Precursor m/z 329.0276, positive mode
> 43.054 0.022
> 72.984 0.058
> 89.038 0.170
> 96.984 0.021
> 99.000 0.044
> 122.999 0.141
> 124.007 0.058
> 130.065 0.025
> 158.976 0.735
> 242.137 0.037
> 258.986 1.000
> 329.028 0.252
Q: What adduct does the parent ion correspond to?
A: [M+H]+
Q: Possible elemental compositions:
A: C14H14Cl2N2OS (-0.2 ppm), C9H17Cl2F2O4P (-1.9 ppm), C20H8O3S (+2.8 ppm); 59 CHNOPSFCl formulas within 5 ppm
Q: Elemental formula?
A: C14H14Cl2N2OS
Q: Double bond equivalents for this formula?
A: 8
Q: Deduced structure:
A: CC(C)C(=O)Nc1ncc(Cc2cccc(Cl)c2Cl)s1
Q: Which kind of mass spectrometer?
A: Orbitrap ID-X, MSn scans merged into one pseudo-MS2
Q: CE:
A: NCE 20/30/40/60 merged
